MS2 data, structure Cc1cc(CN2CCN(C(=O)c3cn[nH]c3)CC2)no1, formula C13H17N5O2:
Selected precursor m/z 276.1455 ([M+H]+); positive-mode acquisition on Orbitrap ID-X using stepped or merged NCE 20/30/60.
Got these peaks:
276.146 | 0.15 "C13H18N5O2+"
193.109 | 0.14 "C9H13N4O+"
182.129 | 1.00 "C9H16N3O+"
138.066 | 0.05 "C6H8N3O+"
99.092 | 0.51 "C5H11N2+"
95.024 | 0.70 "C4H3N2O+"
70.065 | 0.10 "C4H8N+"
56.049 | 0.09 "C3H6N+"
